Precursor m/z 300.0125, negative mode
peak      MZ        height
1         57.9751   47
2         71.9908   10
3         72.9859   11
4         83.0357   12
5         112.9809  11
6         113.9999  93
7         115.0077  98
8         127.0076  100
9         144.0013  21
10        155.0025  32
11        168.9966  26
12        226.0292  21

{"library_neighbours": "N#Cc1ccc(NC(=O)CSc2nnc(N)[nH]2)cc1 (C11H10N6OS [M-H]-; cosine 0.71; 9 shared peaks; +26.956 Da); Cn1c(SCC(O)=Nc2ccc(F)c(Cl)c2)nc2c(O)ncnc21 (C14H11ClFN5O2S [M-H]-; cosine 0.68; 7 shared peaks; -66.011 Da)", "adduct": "[M-H]-", "formula": "C10H9ClFN5OS", "class": "Benzene and substituted derivatives / Anilides", "groups": "amide; thioether; benzene ring; aryl fluoride; aryl chloride", "smiles": "Nc1nc(SCC(=O)Nc2ccc(F)c(Cl)c2)n[nH]1", "instrument": "Orbitrap ID-X", "collision_energy": "60% (normalized)"}
